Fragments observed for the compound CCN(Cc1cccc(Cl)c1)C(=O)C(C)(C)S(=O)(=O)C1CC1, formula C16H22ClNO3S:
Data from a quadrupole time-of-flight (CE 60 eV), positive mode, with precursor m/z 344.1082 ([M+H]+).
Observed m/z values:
+++ > 30 % | 125.016 [C7H6Cl+]
++ 5–30 % | 89.039 [C7H5+]	90.047 [C7H6+]	99.000
+ ≤ 5 % | 89.006 [C3H5OS+]
